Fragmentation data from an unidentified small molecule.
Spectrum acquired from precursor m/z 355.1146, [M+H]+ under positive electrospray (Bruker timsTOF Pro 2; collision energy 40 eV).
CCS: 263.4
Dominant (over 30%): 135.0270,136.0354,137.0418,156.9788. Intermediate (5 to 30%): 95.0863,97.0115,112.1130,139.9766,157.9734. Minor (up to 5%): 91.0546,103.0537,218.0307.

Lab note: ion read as [M+H]+, so M = 355.1146 - 1.0073 = 354.1073 Da.
10 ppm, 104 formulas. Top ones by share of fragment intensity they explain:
C16H22N2O3S2 +0.4 ppm, 100%
C10H23N6O2PS2 +3.3 ppm, 100%
C13H20F2N2O5S +3.5 ppm, 100%
Tied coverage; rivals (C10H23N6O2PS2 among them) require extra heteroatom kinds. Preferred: C16H22N2O3S2, +0.4 ppm, RDBE 7.
Main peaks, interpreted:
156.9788 C6H5OS2+, loss of C10H18N2O2
137.0418 C8H9S+, loss of C8H14N2O3S
136.0354 C8H8S+, loss of C8H15N2O3S
135.0270 C8H7S+, loss of C8H16N2O3S
95.0863 C7H11+, loss of C9H12N2O3S2
Each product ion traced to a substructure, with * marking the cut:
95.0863 *CC1=CCCCC1
The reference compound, CC1CC(NC(=O)NCC2=CCCCC2)c2ccsc2S1(=O)=O, has the formula C16H22N2O3S2.
